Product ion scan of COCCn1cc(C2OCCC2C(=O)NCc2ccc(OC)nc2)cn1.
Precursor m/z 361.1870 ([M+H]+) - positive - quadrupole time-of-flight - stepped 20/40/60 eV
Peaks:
+++ (>30%): 122.0606 / 361.1876. ++ (5-30%): 94.0654 / 165.0665 / 197.1293 / 235.1088. + (<5%): 147.0924 / 165.1026 / 167.0809 / 179.1184.
CCS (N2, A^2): 179.4
